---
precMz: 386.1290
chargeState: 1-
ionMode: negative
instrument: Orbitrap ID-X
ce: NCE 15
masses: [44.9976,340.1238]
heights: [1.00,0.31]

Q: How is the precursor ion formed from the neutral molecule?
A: [M+HCOO]-
Q: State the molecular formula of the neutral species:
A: C17H19N5OS
Q: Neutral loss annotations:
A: CH2O2 (formic acid from the adduct) to 340.1238
Q: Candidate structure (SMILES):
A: Cc1nnc(N2CC(NC(=O)Cc3cn(C)c4ccccc34)C2)s1
